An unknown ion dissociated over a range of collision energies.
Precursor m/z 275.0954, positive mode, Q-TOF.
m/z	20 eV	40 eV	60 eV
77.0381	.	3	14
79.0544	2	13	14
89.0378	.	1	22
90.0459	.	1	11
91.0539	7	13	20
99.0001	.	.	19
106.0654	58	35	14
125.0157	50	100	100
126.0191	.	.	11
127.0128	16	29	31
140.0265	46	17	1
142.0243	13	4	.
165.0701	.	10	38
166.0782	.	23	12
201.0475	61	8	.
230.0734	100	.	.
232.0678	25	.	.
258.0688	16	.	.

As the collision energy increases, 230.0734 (C14H13ClN+) gives way to 125.0157 (C7H6Cl+) as the dominant ion.
ADDUCT	[M+H]+
FORMULA	C15H15ClN2O
NAME	2-amino-N-[(4-chlorophenyl)methyl]-2-phenylacetamide
SMILES	NC(C(=O)NCc1ccc(Cl)cc1)c1ccccc1
